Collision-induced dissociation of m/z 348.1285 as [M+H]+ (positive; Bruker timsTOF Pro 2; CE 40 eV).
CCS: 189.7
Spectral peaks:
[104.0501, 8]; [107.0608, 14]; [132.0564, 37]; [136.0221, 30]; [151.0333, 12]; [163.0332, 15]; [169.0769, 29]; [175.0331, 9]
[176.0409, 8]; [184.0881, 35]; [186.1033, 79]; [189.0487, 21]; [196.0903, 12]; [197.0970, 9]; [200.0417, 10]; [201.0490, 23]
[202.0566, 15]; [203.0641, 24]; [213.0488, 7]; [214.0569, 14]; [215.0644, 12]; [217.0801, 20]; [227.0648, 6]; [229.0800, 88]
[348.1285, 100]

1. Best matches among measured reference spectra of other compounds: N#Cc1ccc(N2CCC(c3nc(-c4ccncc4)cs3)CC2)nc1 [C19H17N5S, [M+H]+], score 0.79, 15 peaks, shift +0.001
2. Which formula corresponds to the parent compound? C19H17N5S
3. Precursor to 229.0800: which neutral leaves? C6H5N3
4. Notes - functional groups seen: nitrile, pyridine, piperidine, thiazole
5. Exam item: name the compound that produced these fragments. 2-{4-[4-(pyridin-4-yl)-1,3-thiazol-2-yl]piperidin-1-yl}pyridine-3-carbonitrile
6. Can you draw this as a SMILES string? N#Cc1cccnc1N1CCC(c2nc(-c3ccncc3)cs2)CC1
